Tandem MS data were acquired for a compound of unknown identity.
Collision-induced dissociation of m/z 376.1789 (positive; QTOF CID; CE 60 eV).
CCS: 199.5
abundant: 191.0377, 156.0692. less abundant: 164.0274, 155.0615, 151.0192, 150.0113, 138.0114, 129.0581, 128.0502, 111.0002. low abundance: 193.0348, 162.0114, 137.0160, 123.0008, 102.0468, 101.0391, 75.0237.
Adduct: [M+H]+
Neutral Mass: 375.1714
Precursor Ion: C20H27ClN3O2+
Fragments: 191.0377 C10H8ClN2+; 128.0502 C9H6N+; 111.0002 C6H4Cl+
Formula: C20H26ClN3O2
Rdbe: 9
Smiles: N1(Cc2ccn(-c3ccc(Cl)cc3)n2)CCC(OCC2CCCO2)CC1
